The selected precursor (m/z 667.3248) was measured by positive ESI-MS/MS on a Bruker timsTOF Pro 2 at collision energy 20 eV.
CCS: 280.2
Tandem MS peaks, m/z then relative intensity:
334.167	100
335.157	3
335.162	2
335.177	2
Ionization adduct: [2M+H]+. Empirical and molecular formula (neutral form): C19H19N5O. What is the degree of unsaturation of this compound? 13.
